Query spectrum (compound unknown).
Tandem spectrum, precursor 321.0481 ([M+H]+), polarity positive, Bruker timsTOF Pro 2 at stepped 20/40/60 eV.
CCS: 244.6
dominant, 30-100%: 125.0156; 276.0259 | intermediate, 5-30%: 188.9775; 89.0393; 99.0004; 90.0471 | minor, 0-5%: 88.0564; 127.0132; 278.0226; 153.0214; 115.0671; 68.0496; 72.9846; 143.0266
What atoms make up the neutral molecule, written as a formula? C12H14ClFN2O3S. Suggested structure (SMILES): FC1CC(C(N)=O)N(S(=O)(=O)c2cccc(Cl)c2C)C1. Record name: (2S,4R)-1-(3-chloro-2-methylbenzenesulfonyl)-4-fluoropyrrolidine-2-carboxamide.
